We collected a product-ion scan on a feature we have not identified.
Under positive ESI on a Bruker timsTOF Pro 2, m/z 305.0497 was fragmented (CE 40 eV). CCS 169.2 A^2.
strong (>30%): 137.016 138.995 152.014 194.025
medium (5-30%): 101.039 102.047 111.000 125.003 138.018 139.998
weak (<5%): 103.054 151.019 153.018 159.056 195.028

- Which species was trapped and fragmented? [M+H]+
- What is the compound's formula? C15H10ClFN2O2
- Any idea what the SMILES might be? c1cccc(F)c1OCc1nnc(-c2ccc(Cl)cc2)o1
